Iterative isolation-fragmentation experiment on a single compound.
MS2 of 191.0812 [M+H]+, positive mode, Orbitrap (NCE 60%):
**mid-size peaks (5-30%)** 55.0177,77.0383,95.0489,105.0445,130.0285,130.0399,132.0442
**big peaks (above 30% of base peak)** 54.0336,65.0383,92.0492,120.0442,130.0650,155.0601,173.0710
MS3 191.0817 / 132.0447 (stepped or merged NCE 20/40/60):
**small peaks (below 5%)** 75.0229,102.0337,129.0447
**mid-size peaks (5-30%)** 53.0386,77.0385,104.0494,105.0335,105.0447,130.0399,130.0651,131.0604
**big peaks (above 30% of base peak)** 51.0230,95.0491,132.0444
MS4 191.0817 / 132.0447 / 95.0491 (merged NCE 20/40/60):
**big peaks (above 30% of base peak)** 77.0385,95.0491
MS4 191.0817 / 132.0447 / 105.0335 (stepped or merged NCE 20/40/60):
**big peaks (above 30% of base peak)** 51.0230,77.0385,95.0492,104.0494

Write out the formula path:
C10H11N2O2+, minus C2H5NO gives C8H6NO+, minus CHN gives C7H5O+
Formula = C10H10N2O2
Class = Organoheterocyclic compounds > Diazanaphthalenes > Benzodiazines
Smiles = CC(O)c1nc(=O)c2ccccc2[nH]1
Name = Chrysogine
Reported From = Penicillium chrysogenum, Gibberella pulicaris, Fusarium roseum
